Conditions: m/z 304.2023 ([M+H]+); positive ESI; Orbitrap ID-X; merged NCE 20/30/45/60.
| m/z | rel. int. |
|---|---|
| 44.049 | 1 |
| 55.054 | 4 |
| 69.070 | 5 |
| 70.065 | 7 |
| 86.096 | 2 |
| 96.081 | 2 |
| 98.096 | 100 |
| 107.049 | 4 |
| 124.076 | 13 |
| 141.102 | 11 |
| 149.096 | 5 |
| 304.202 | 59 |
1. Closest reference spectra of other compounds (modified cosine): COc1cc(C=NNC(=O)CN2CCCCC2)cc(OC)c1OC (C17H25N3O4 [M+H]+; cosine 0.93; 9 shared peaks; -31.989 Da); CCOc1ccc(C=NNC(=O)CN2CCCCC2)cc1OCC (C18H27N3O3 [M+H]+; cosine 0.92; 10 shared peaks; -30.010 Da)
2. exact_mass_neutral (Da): 303.1947
3. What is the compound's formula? C17H25N3O2
4. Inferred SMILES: CCCOc1ccc(C=NNC(=O)CN2CCCCC2)cc1
